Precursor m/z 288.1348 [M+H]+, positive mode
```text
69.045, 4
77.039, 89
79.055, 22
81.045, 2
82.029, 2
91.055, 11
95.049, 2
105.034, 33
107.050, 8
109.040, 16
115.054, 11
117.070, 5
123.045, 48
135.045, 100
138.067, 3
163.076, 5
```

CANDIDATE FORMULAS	C8H17N9OS (-0.5 ppm), C9H23Cl2N5O (-1.5 ppm), C15H17N3O3 (+1.9 ppm), C13H22NO4P (-3.9 ppm), C11H21F3NO2P (+4.6 ppm); 28 CHNOPSFCl formulas within 10 ppm
FORMULA	C15H17N3O3
DIAGNOSTIC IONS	107.050 = hydroxybenzyl; 91.055 = benzyl/tropylium; 77.039 = phenyl
GROUPS	methoxy, benzene ring, pyrimidine
SMILES	C1CCOc2ccc(CNc3nccc(OC)n3)cc2O1
INSTRUMENT	Bruker timsTOF Pro 2
COLLISION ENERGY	60 eV
CCS	166.6
